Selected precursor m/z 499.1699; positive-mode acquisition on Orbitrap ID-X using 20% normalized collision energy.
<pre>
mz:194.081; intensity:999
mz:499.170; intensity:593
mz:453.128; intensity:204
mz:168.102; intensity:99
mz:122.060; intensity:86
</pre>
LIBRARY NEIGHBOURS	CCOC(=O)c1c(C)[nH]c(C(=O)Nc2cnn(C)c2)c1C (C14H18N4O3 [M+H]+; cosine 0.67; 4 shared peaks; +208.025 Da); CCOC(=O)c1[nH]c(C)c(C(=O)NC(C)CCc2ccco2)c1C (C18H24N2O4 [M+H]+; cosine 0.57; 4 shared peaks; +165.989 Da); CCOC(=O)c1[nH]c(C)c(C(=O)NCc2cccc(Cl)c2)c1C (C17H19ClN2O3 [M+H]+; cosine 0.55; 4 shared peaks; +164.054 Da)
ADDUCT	[M+H]+
NEUTRAL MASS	498.1627
FORMULA	C24H21F3N6O3
FRAGMENTS	453.128 C22H16F3N6O2+, 194.081 C10H12NO3+, 168.102 C9H14NO2+, 122.060 C7H8NO+
NEUTRAL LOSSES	C2H6O (ethanol) to 453.128
SMILES	CCOCCn1cc(C(=O)Nc2ccc(-n3nc(-c4cccnc4)cc3C(F)(F)F)cn2)ccc1=O
